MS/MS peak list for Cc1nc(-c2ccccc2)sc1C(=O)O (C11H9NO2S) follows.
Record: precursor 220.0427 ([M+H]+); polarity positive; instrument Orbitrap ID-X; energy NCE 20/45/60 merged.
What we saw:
abundant [over 30%]:
220.043
less abundant [5 to 30%]:
44.979, 70.995, 73.010, 104.049, 176.053
